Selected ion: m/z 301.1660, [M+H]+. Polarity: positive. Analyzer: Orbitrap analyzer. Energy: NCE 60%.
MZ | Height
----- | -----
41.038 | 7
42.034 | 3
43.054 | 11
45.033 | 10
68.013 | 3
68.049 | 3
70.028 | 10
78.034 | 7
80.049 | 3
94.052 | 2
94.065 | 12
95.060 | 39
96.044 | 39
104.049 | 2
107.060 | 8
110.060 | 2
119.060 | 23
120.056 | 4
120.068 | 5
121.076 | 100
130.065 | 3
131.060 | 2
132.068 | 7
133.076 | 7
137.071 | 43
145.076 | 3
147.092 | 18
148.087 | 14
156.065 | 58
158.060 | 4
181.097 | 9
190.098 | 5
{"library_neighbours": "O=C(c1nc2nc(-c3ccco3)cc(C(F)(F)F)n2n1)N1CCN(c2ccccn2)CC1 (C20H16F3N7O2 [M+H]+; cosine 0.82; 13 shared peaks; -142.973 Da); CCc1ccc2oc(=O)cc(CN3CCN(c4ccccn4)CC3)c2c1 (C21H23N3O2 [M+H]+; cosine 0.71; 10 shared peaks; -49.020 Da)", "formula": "C16H20N4O2", "fragments": "137.071 C7H9N2O+, 121.076 C7H9N2+, 119.060 C7H7N2+, 96.044 C5H6NO+, 95.060 C5H7N2+", "smiles": "CC(C)c1cc(C(=O)N2CCN(c3ccccn3)CC2)no1"}
